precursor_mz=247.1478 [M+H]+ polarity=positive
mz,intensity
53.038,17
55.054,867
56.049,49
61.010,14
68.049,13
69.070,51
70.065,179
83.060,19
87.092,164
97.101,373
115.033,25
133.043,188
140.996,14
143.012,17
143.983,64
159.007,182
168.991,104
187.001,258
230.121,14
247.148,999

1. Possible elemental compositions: C11H22N2O2S (+1.3 ppm), C19H18 (-1.3 ppm), C6H17F3N6O (-4.3 ppm); 5 CHNOPSFCl formulas within 5 ppm
2. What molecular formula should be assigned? C11H22N2O2S
3. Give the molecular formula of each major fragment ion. 133.043 C4H9N2OS+; 97.101 C7H13+; 87.092 C4H11N2+; 70.065 C4H8N+; 55.054 C4H7+
4. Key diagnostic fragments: 70.065 = pyrrolinium (proline/pyrrolidine immonium)
5. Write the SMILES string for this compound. NC1CCN(S(=O)(=O)CC2CCCCC2)C1
6. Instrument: Orbitrap ID-X
7. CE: merged NCE 20/30/60
